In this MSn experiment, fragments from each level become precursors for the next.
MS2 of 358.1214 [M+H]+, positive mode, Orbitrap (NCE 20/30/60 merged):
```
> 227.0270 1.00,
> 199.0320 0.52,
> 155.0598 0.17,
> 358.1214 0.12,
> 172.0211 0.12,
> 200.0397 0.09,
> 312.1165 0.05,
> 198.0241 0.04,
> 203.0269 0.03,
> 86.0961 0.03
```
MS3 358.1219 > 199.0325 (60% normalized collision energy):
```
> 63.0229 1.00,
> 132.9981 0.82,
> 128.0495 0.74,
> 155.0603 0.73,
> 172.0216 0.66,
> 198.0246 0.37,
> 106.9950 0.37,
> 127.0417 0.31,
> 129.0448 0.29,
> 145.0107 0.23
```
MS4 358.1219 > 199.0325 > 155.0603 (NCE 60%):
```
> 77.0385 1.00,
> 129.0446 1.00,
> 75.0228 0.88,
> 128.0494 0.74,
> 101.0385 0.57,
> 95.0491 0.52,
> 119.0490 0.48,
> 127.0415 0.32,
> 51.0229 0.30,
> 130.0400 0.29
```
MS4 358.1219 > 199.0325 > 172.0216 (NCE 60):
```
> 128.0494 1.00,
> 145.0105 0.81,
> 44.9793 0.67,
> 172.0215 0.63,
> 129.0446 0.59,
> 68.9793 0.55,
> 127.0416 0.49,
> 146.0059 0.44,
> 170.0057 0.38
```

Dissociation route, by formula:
C18H20N3O3S+ -(C7H13NO3)-> C11H7N2S+ -(CS)-> C10H7N2+
C18H20N3O3S+ -(C7H13NO3)-> C11H7N2S+ -(CHN)-> C10H6NS+
formula	C18H19N3O3S
name	N-{[2-(1H-Pyrrol-1-yl)-1,3-benzothiazol-6-yl]carbonyl}-L-isoleucine
smiles	CCC(C)C(NC(=O)c1ccc2nc(-n3cccc3)sc2c1)C(=O)O
